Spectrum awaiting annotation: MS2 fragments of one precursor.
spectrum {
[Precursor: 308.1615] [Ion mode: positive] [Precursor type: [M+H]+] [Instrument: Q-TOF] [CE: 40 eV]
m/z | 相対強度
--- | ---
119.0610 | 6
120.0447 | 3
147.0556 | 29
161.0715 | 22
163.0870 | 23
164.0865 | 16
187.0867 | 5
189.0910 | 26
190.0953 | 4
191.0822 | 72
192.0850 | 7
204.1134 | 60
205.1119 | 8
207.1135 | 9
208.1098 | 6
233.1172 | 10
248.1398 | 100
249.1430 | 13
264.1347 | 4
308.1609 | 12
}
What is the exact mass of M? 307.1532. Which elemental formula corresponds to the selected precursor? C15H22N3O4+. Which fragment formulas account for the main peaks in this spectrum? 248.1398 C13H18N3O2+; 204.1134 C11H14N3O+; 191.0822 C10H11N2O2+; 163.0870 C9H11N2O+; 147.0556 C8H7N2O+. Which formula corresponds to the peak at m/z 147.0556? C8H7N2O+. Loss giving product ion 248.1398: C2H4O2. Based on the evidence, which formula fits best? C15H21N3O4. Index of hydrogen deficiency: 7. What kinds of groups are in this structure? ester; amide; methoxy; aniline nitrogen; pyridine; morpholine. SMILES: COC(=O)C(C)(C)NC(=O)c1ccc(N2CCOCC2)nc1. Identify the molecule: methyl 2-methyl-2-{[6-(morpholin-4-yl)pyridin-3-yl]formamido}propanoate.
